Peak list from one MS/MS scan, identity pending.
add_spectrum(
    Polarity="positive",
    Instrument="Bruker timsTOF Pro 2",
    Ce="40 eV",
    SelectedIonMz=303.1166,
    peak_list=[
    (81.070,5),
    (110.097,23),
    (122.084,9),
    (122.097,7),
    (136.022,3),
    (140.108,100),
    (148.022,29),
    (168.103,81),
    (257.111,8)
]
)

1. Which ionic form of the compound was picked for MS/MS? [M+H]+
2. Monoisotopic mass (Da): 302.1089
3. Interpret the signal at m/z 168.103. C9H14NO2+
4. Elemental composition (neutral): C16H18N2O2S
5. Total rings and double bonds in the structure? 9
6. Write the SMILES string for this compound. n1c(CN2CC3CCCC3C2C(=O)O)sc2ccccc12
